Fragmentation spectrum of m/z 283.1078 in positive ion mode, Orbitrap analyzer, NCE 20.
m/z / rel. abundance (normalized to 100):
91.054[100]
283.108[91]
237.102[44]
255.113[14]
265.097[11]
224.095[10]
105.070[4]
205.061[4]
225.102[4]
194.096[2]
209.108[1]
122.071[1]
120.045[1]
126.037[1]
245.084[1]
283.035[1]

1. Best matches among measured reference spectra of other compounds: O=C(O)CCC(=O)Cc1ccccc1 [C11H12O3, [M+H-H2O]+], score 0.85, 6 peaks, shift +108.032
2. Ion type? [M+H]+
3. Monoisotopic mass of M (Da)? 282.1004
4. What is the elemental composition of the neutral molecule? C16H14N2O3
5. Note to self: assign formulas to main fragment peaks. 265.097 C16H13N2O2+, 255.113 C15H15N2O2+, 237.102 C15H13N2O+, 225.102 C14H13N2O+, 224.095 C14H12N2O+, 205.061 C10H9N2O3+, 91.054 C7H7+
6. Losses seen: H2O (water) to 265.097; CO (carbon monoxide) to 255.113; CH2O2 (formic acid (or H2O + CO)) to 237.102; C6H6 (benzene) to 205.061
7. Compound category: Organoheterocyclic compounds > Benzopyrazoles > Indazoles
8. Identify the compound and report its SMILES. O=C(O)COc1nn(Cc2ccccc2)c2ccccc12
9. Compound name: bendazac
